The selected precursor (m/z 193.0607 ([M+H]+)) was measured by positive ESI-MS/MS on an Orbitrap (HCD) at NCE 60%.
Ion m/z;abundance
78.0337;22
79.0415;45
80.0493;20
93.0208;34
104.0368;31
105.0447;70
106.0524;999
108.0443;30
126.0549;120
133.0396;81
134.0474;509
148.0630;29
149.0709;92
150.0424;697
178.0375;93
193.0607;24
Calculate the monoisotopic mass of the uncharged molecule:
192.0535
What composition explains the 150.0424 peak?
C7H6N2O2+
Which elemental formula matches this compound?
C9H8N2O3
Substructures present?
carboxylic acid, methoxy, pyridine, imidazole
Give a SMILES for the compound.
COc1ccn2c(C(=O)O)cnc2c1
Annotated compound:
7-METHOXYIMIDAZO[1,2-A]PYRIDINE-3-CARBOXYLIC ACID
